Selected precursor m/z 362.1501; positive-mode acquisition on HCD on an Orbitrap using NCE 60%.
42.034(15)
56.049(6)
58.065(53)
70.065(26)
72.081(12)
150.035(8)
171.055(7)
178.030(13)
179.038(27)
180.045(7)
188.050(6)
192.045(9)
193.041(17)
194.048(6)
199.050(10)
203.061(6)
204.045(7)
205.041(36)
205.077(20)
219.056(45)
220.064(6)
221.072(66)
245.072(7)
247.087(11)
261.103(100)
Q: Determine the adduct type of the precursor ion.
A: [M+H]+
Q: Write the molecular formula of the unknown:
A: C18H20FN3O4
Q: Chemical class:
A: Organoheterocyclic compounds > Quinolines and derivatives > Quinoline carboxylic acids
Q: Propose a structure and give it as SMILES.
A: CC1COc2c(N3CCN(C)CC3)c(F)cc3c(=O)c(C(=O)O)cn1c23
Q: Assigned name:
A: Levofloxacin
Q: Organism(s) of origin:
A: Streptomyces hygroscopicus
